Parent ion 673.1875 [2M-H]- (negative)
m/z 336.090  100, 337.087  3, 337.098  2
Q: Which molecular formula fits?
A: C16H19NO5S
Q: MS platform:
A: Bruker timsTOF Pro 2
Q: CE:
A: 40 eV
Q: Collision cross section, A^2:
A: 239.0
